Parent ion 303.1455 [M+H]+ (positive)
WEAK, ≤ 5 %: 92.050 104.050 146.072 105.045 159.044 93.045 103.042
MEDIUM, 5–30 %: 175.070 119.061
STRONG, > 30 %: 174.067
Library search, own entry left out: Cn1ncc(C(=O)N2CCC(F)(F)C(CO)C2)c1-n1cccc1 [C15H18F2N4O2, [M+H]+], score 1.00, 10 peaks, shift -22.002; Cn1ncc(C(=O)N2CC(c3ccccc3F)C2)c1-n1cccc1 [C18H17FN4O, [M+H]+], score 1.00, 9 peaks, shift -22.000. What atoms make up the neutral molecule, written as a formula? C15H18N4O3. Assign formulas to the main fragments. 174.067 C9H8N3O+; 92.050 C6H6N+. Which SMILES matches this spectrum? Cn1ncc(C(=O)N2CCC(C(=O)O)CC2)c1-n1cccc1. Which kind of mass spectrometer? Bruker timsTOF Pro 2. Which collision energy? 40 eV. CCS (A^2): 167.6.
